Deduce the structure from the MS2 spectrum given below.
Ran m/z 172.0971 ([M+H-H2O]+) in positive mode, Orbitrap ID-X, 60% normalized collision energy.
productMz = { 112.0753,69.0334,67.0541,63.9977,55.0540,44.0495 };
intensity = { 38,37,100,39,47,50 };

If [M+H-H2O]+ is correct, the neutral compound is 172.0971 + 17.0033 = 189.1004 Da.
Only C8H15NO4 fits within 5 ppm (+1.5 ppm, RDBE 2).
Formulas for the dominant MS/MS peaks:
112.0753 C6H10NO+, loss of C2H4O2
69.0334 C4H5O+, loss of C4H9NO2
67.0541 C5H7+, loss of C3H7NO3
55.0540 C4H7+, loss of C4H7NO3
44.0495 C2H6N+, loss of C6H8O3
NP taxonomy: Alkaloids > Lysine alkaloids
Usual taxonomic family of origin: Fabaceae
Taken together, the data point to castanospermine (C8H15NO4; OC1CN2CCC(O)C2C(O)C1O).
